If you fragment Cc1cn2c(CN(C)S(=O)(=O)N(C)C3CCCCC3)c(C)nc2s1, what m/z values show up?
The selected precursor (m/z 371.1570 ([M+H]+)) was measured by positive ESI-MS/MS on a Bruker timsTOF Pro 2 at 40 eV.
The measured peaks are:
371.1577/27 <C16H27N4O2S2+>
289.0792/15 <C10H17N4O2S2+>
196.0908/15 <C9H14N3S+>
194.0753/35 <C9H12N3S+>
180.0597/11 <C8H10N3S+>
166.0562/100 <C8H10N2S+>
165.0488/15 <C8H9N2S+>
153.0487/6 <C7H9N2S+>
151.0328/2 <C7H7N2S+>
Collision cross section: 187.3
